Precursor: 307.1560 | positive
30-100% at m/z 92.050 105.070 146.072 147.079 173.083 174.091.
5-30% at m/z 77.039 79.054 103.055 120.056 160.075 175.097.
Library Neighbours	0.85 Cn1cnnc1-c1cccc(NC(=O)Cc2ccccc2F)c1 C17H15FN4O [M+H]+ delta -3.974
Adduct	[M+H]+
Neutral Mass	306.1481
Formula	C18H18N4O
Diagnostic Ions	77.039 = phenyl
Rdbe	12
Smiles	Cc1ccccc1CC(=O)Nc1cccc(-c2nncn2C)c1
Name	N-[3-(4-methyl-4H-1,2,4-triazol-3-yl)phenyl]-2-(2-methylphenyl)acetamide
Instrument	Bruker timsTOF Pro 2
Collision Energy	60 eV
Ccs	179.1
